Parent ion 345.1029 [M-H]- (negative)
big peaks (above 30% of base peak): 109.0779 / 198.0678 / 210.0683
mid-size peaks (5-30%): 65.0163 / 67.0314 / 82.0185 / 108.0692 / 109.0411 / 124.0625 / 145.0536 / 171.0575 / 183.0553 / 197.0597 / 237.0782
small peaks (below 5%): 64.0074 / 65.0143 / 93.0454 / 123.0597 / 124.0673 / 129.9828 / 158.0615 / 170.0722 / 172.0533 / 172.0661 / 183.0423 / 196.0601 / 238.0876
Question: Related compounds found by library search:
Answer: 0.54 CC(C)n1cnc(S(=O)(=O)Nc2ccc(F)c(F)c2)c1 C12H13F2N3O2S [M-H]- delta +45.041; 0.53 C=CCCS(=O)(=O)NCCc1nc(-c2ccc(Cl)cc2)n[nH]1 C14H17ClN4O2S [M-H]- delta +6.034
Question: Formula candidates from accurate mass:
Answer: C16H18N4O3S (+0.6 ppm), C12H23FO8S (+1.2 ppm), C11H24FN2O5PS (-7.5 ppm), C9H23N4O6PS (+7.5 ppm); 88 CHNOPSFCl formulas within 10 ppm
Question: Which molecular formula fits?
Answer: C16H18N4O3S
Question: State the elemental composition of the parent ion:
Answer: C16H17N4O3S-
Question: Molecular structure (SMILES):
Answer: n1(C(C)C)cnc(S(=O)(=O)Nc2ccc3[nH]c(=O)c(C)cc3c2)c1
Question: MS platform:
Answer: Bruker timsTOF Pro 2
Question: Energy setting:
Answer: 60 eV
Question: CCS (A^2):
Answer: 187.8
